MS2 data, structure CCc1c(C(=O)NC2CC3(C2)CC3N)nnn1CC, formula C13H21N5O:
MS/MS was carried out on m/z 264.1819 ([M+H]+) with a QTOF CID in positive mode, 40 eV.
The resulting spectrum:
Strong (above 30% of base peak): m/z 84.082 96.082
Medium (5-30%): m/z 81.058 94.066 152.082
Weak (below 5%): m/z 79.056 80.050 162.092
